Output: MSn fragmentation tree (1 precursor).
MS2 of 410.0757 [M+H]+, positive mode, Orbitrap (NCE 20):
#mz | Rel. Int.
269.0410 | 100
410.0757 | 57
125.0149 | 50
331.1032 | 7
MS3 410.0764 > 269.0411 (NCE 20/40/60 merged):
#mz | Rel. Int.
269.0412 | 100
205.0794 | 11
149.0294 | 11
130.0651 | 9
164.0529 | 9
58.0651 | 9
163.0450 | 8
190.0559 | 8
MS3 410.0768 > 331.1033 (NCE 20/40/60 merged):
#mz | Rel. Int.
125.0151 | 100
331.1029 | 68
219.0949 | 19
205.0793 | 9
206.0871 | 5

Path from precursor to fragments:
C18H21ClN3O2S2+ -(C7H8ClN)-> C11H13N2O2S2+
1. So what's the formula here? C18H20ClN3O2S2
2. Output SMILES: Cc1[nH]nc(-c2c(C)sc(C)c2S(=O)(=O)NCc2ccc(Cl)cc2)c1C
3. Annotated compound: N-[(4-CHLOROPHENYL)METHYL]-4-(3,4-DIMETHYL-1H-PYRAZOL-5-YL)-2,5-DIMETHYLTHIOPHENE-3-SULFONAMIDE
